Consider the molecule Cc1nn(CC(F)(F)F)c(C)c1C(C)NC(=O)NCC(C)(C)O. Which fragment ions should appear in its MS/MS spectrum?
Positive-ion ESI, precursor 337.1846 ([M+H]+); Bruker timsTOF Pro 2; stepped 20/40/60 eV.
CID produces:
179.0798(1000) "C7H10F3N2+", 205.0954(597) "C9H12F3N2+", 159.1135(97) "C7H15N2O2+", 159.0732(71) "C7H9F2N2+", 109.0765(68) "C6H9N2+", 141.1029(56) "C7H13N2O+", 135.0924(37), 124.0375(34), 185.0889(25) "C9H11F2N2+", 122.0845(23)
CCS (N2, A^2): 168.3
